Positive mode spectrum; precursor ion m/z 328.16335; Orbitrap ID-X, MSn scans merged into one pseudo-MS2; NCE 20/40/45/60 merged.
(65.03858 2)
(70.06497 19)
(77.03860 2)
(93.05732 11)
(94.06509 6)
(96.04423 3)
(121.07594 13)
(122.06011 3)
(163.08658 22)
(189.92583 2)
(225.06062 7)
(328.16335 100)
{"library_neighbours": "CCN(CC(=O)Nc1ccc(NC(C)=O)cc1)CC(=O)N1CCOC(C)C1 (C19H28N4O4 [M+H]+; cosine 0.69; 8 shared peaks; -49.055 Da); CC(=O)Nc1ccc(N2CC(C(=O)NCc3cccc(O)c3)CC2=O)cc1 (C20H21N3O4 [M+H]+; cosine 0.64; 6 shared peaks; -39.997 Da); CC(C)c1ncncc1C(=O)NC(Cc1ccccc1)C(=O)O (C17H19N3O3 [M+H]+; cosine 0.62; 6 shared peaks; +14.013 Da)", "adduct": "[M+Na]+", "formula": "C16H23N3O3", "fragments": "163.08658 C9H11N2O+, 121.07594 C7H9N2+, 70.06497 C4H8N+"}
